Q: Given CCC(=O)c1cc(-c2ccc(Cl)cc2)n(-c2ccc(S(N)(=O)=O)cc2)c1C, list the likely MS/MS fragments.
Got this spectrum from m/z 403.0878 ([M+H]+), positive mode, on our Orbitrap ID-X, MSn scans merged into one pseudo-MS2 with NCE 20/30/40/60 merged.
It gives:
msms <- data.frame(mz = c(57.0333, 189.0699, 215.0732, 228.0808, 230.0966, 251.0496, 264.0576, 265.0654, 266.0732, 298.0629, 347.0617, 403.0875),
  intensity = c(100, 3, 3, 2, 5, 3, 2, 5, 20, 2, 6, 11))
